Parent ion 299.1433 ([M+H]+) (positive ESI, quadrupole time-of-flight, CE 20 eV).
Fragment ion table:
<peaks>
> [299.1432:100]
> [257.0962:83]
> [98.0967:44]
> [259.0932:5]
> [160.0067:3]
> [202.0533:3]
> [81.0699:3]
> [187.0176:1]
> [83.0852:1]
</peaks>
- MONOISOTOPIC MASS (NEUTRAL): 298.1351
- What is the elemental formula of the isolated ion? C14H23N2O3S+
- Write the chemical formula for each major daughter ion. 257.0962 C11H17N2O3S+, 160.0067 C5H6NO3S+, 98.0967 C6H12N+
- formula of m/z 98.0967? C6H12N+
- Which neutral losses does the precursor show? C3H6 (propene) to 257.0962
- Provide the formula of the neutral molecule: C14H22N2O3S
- Ring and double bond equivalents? 5
- Functional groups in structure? sulfonamide, pyridine, pyrrolidine
- Structure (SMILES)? CC(C)Oc1cncc(S(=O)(=O)N2CCCC2(C)C)c1
